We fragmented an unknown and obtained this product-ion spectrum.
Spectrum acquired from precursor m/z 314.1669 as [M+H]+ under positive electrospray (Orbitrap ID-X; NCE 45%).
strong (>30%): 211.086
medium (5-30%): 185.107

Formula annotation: C18H20FN3O. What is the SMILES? Cc1cc(NC(=O)NC2CC(C)(F)C2)ccc1-c1ccncc1.
